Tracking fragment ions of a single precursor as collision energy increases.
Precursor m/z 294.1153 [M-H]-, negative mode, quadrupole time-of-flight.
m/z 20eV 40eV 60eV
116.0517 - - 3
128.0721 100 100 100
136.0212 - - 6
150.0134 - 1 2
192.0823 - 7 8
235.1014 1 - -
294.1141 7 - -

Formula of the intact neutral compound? C15H18FNO4
Structure, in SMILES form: COc1ccc(CC(=O)N2CCCCC2C(=O)O)cc1F
